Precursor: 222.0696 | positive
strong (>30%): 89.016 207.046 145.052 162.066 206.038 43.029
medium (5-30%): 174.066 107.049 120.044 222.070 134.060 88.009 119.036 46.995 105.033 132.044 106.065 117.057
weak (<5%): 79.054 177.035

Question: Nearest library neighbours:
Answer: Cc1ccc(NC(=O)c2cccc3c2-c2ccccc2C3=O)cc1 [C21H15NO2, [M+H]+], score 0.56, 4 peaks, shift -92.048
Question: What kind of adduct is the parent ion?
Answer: [M+H]+
Question: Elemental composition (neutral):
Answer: C10H11N3OS
Question: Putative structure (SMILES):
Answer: COc1ccccc1-c1nc(SC)n[nH]1
Question: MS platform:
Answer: Orbitrap ID-X
Question: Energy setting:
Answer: 45% (normalized)
